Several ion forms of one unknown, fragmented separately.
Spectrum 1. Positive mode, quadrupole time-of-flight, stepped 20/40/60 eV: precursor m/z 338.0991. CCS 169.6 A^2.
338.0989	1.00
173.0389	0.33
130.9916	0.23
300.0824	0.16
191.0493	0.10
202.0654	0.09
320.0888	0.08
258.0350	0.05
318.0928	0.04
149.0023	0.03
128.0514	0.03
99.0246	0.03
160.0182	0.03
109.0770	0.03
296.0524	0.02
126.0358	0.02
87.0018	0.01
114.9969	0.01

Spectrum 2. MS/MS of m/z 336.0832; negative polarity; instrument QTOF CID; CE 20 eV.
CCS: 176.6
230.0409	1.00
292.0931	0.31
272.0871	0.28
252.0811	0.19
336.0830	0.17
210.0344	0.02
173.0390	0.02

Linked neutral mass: 337.0918 from 338.0991 as [M+H]+, 337.0905 from 336.0832 as [M-H]-
Formula: C12H17F2N3O4S
Fragments: from the [M-H]- precursor, 292.0931 C11H16F2N3O2S-; 272.0871 C11H15FN3O2S-; 252.0811 C11H14N3O2S-; 230.0409 C8H9FN3O2S-
Smiles: CC(C)n1cnc(S(=O)(=O)N2CCC(F)(F)C(C(=O)O)C2)c1
